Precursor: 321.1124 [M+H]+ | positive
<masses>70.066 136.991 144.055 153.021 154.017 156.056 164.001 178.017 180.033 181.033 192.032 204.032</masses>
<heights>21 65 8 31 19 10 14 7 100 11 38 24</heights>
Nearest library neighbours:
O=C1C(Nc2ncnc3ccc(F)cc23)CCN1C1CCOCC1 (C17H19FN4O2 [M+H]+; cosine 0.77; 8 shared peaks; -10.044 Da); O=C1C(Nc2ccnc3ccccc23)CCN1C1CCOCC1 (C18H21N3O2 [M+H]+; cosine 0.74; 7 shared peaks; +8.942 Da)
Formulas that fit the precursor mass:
C12H20N2O6S (+2.9 ppm), C15H17ClN4O2 (+3.5 ppm), C11H22ClFO7 (+4.1 ppm); 69 CHNOPSFCl formulas within 10 ppm
Molecular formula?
C15H17ClN4O2
Which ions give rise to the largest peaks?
204.032 C10H7ClN3+; 192.032 C9H7ClN3+; 180.033 C8H7ClN3+; 164.001 C7H3ClN3+; 154.017 C6H5ClN3+; 153.021 C7H6ClN2+; 136.991 C6H2ClN2+; 70.066 C4H8N+
Are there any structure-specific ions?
70.066 = pyrrolinium (proline/pyrrolidine immonium)
Assigned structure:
N#Cc1cnc(NC2CCN(C3CCOCC3)C2=O)c(Cl)c1
MS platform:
Bruker timsTOF Pro 2
Which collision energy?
60 eV
